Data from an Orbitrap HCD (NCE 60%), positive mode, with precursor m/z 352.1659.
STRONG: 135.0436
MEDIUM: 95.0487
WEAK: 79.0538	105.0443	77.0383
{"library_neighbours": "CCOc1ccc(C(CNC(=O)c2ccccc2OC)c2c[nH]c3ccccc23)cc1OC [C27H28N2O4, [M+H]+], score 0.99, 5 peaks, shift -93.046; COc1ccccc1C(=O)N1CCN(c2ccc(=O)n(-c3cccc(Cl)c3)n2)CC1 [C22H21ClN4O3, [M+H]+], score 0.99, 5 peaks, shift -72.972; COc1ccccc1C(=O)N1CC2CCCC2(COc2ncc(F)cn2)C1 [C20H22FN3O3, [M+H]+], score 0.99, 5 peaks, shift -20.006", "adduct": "[M+H]+", "candidate_formulas": "C11H23FN7O3P (+0.6 ppm), C20H21N3O3 (+0.9 ppm), C14H22N7O2P (+3.9 ppm), C15H21F4N3O2 (+4.7 ppm); 27 CHNOPSFCl formulas within 5 ppm", "formula": "C20H21N3O3", "fragments": "135.0436 C8H7O2+; 95.0487 C6H7O+", "rdbe": "12", "smiles": "COc1ccccc1C(=O)N1CCCC(COc2cc(C#N)ccn2)C1"}
